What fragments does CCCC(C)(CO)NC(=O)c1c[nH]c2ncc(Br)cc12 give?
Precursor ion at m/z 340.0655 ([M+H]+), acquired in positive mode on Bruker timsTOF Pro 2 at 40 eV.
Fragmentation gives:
(222.951,100)(C8H4BrN2O+) (196.972,16)(C7H6BrN2+) (118.053,12)(C7H6N2+) (239.977,10)(C8H7BrN3O+) (194.957,4)(C7H4BrN2+) (118.123,2)(C6H16NO+)
